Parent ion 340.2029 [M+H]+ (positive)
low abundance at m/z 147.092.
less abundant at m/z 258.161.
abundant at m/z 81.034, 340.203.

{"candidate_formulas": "C17H26FN3O3 (-0.6 ppm), C20H25N3O2 (+2.8 ppm), C15H23F2N7 (-7.9 ppm); 29 CHNOPSFCl formulas within 10 ppm", "formula": "C20H25N3O2", "fragments": "258.161 C15H20N3O+, 147.092 C9H11N2+, 81.034 C5H5O+", "name": "N-cyclopentyl-N-[(furan-2-yl)methyl]-4-(pyrrolidin-1-yl)pyridine-2-carboxamide", "smiles": "O=C(c1cc(N2CCCC2)ccn1)N(Cc1ccco1)C1CCCC1", "instrument": "Bruker timsTOF Pro 2", "collision_energy": "20/40/60 eV combined", "ccs": "183.3"}
